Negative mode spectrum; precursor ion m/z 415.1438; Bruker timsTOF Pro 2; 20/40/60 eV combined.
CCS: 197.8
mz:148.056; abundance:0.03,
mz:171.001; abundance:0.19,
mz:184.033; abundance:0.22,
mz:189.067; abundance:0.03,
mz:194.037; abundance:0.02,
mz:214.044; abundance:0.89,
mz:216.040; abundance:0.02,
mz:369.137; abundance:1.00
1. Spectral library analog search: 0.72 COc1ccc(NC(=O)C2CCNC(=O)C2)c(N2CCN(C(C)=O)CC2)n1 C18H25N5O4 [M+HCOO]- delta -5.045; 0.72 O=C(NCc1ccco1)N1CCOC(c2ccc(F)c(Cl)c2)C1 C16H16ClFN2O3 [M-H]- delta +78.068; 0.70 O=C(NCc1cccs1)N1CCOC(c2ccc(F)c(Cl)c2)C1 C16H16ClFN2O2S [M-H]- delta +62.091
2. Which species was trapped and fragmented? [M+HCOO]-
3. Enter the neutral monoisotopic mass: 370.1459
4. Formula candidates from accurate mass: C8H22ClF3N8O3 (+0.1 ppm), C16H20F2N4O4 (+0.9 ppm), C18H24ClFN2O3 (-0.9 ppm), C13H21F3N4O5 (-2.2 ppm), C12H16F2N10O2 (+8.2 ppm); 87 CHNOPSFCl formulas within 10 ppm
5. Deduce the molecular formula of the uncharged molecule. C18H24ClFN2O3
6. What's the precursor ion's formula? C19H25ClFN2O5-
7. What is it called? 2-(3-chloro-4-fluorophenyl)-N-[1-(oxolan-2-yl)propyl]morpholine-4-carboxamide
8. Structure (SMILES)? c1(C2CN(C(=O)NC(CC)C3CCCO3)CCO2)ccc(F)c(Cl)c1
